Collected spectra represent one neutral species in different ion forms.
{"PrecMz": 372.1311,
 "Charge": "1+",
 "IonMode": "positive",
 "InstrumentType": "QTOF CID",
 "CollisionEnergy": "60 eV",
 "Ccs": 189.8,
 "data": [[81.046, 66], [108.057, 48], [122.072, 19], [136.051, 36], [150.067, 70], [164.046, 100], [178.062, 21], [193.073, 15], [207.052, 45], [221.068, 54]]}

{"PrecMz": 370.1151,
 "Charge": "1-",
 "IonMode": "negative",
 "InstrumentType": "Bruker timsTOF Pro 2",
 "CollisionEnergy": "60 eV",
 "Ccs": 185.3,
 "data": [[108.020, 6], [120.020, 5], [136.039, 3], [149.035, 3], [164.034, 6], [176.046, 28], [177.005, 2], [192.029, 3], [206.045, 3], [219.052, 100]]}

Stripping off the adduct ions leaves 371.1238 from 372.1311 as [M+H]+, 371.1224 from 370.1151 as [M-H]-.
Formula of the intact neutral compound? C17H17N5O5
Annotate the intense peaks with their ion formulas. from the [M+H]+ precursor, 221.068 C9H9N4O3+, 207.052 C8H7N4O3+, 193.073 C8H9N4O2+
Identify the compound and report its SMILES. COc1ccccc1NC(=O)CCc1nc2c(=O)[nH]c(=O)n(C)c2nc1O
